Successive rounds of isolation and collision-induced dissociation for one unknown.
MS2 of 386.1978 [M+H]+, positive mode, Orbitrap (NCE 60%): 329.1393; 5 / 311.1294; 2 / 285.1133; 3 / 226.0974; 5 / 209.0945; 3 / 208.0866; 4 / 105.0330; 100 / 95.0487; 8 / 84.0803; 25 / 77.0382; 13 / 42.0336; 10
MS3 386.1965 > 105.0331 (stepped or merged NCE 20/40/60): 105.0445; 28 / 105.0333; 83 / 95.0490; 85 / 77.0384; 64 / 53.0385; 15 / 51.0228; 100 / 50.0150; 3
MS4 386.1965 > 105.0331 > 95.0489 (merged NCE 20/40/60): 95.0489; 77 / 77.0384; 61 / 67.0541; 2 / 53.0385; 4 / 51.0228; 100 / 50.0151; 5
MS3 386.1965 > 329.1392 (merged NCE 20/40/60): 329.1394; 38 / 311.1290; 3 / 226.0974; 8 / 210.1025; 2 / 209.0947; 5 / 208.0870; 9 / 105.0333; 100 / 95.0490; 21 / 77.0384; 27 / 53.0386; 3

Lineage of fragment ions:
C23H24N5O+ -(C3H7N)-> C20H17N4O+
Question: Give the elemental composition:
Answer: C23H23N5O
Question: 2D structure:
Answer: Cc1ccc2nc(N3CCN(C)CC3)c(-c3noc(-c4ccccc4)n3)cc2c1
